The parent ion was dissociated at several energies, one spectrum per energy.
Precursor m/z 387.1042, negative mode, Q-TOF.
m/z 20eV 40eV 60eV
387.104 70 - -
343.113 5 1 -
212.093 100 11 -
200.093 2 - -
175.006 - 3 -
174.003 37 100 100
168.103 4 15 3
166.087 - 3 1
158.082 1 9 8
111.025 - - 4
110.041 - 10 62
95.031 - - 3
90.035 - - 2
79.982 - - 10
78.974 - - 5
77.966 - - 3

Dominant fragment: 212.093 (C10H14NO4-) at low energy, 174.003 (C6H5FNO2S-) at high energy.
ADDUCT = [M-H]-
FRAGMENTS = 212.093 C10H14NO4-; 174.003 C6H5FNO2S-; 168.103 C9H14NO2-; 79.982 H2NO2S-
FORMULA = C16H21FN2O6S
SMILES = O=S(=O)(NCCC(=O)NC(C(=O)O)C1CCCOC1)c1ccc(F)cc1
